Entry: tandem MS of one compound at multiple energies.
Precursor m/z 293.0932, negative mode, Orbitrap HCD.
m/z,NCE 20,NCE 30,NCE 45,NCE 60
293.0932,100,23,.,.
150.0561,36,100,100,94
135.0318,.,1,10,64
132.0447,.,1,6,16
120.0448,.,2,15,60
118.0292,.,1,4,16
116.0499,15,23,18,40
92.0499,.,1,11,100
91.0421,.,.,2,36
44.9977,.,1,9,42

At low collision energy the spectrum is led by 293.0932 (C17H13N2O3-); at high energy, 92.0499 (C6H6N-) takes over.
Adduct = [M-H]-
Fragments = 150.0561 C8H8NO2-; 135.0318 C7H5NO2-; 132.0447 C8H6NO-; 120.0448 C7H6NO-; 118.0292 C7H4NO-; 116.0499 C8H6N-; 92.0499 C6H6N-; 91.0421 C6H5N-
Formula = C17H14N2O3
Class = Benzenoids > Benzene and substituted derivatives
Name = Cephalandole B
Smiles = c12ccccc1c(C(=O)Nc1ccccc1C(=O)OC)c[nH]2
